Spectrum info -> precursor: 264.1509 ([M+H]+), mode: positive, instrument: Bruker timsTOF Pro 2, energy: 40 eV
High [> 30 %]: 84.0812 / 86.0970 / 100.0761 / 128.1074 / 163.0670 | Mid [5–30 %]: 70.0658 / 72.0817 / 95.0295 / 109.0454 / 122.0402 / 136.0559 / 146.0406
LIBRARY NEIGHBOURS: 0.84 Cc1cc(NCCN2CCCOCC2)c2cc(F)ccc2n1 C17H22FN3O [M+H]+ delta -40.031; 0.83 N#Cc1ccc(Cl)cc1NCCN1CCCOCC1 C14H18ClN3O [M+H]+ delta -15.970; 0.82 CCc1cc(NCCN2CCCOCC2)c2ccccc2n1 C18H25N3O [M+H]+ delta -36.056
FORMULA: C14H18FN3O
FRAGMENTS: 163.0670 C9H8FN2+; 146.0406 C9H5FN+; 136.0559 C8H7FN+; 128.1074 C7H14NO+; 100.0761 C5H10NO+; 86.0970 C5H12N+; 84.0812 C5H10N+; 70.0658 C4H8N+
SMILES: N#Cc1cc(F)ccc1NCCN1CCCOCC1
